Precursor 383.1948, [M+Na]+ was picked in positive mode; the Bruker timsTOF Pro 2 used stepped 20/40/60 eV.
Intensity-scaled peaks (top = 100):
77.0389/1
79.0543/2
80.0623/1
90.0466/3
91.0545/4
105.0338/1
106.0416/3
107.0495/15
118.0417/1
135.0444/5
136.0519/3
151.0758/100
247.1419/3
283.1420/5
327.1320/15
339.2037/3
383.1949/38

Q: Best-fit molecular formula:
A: C20H28N2O4
Q: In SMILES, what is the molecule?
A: c1cc(COC(=O)c2cc(C(C)C)n(C(C)(C)C)n2)cc(OC)c1OC
